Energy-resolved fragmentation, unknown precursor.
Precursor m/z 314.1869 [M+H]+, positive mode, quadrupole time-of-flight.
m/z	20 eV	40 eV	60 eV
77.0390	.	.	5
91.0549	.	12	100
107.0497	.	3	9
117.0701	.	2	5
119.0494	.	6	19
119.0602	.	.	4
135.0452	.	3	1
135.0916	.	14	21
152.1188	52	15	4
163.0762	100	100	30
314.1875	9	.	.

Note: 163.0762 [C10H11O2+] is the top peak at low CE, replaced by 91.0549 [C7H7+] once the energy is high.
1. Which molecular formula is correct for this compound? C18H23N3O2
2. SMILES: CC(NCC1CCn2ccnc2C1)c1ccc2c(c1)OCCO2
